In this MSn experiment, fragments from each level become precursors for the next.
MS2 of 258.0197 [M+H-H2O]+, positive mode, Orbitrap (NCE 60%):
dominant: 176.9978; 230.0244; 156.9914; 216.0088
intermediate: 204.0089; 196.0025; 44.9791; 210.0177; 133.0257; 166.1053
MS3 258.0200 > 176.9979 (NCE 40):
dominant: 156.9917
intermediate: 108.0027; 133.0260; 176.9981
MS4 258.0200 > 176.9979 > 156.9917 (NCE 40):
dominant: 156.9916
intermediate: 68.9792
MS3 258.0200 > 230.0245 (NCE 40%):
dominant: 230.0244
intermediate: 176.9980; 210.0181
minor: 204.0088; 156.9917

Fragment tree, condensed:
C11H7F3NOS+ -(CO)-> C10H7F3NS+
Provide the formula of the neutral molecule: C11H8F3NO2S
Predicted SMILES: O=C(O)CCc1nc2cc(C(F)(F)F)ccc2s1
Which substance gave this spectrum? 3-[5-(trifluoromethyl)-1,3-benzothiazol-2-yl]propanoic acid
